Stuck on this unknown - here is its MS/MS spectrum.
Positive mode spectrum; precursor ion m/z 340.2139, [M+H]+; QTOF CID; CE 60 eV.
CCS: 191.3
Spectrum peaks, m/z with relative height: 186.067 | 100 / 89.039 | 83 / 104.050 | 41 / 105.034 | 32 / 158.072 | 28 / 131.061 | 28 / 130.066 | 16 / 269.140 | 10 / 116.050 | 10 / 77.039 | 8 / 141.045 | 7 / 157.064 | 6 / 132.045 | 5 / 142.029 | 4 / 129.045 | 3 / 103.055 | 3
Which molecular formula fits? C19H25N5O
Compound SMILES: O=C(c1ccc(Cn2cncn2)cc1)N1CCCC1CN1CCCC1
